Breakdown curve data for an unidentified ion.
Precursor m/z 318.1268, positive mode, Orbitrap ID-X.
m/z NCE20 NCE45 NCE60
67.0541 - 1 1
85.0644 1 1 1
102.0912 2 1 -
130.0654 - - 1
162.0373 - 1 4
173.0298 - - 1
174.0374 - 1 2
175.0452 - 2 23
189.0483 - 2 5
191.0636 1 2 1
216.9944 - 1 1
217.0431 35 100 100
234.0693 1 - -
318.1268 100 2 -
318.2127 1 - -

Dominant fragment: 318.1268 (C16H20N3O2S+) at low energy, 217.0431 (C11H9N2OS+) at high energy.
Precursor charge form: [M+H]+. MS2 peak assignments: 217.0431 C11H9N2OS+; 175.0452 C10H9NS+. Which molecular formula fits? C16H19N3O2S. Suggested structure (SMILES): c1c(CNC(=O)NC2CCOCC2)ccnc1-c1cccs1.
